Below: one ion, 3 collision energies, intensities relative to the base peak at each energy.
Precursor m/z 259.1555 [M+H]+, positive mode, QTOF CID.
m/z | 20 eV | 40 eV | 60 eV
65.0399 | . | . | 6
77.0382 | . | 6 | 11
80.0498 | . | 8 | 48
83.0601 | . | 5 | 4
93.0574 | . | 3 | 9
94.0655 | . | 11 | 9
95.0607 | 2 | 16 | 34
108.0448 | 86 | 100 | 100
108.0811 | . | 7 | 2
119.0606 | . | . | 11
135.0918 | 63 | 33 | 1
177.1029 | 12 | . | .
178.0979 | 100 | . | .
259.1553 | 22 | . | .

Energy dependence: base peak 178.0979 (C9H12N3O+) at low CE -> 108.0448 (C6H6NO+) at high CE.
- Which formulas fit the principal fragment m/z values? 178.0979 C9H12N3O+, 177.1029 C10H13N2O+, 135.0918 C8H11N2+, 119.0606 C7H7N2+, 108.0448 C6H6NO+, 95.0607 C5H7N2+, 94.0655 C6H8N+, 80.0498 C5H6N+
- Composition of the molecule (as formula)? C14H18N4O
- Inferred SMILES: Cn1cc(C2CCCN2C(=O)c2cccn2C)cn1
